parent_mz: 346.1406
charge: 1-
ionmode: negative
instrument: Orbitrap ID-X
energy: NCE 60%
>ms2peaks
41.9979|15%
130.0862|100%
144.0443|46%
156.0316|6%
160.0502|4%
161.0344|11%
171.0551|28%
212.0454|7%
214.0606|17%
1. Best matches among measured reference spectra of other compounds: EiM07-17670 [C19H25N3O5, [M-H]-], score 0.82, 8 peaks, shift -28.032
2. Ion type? [M-H]-
3. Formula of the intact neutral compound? C17H21N3O5
4. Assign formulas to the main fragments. 41.9979 CNO-
5. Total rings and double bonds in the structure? 9
6. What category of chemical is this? Organic acids and derivatives > Carboxylic acids and derivatives
7. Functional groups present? carboxylic acid; amide; benzene ring; pyrimidine
8. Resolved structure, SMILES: CCC(C)C(NC(=O)C(C)n1c(=O)[nH]c2ccccc2c1=O)C(=O)O
9. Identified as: EiM07-17663
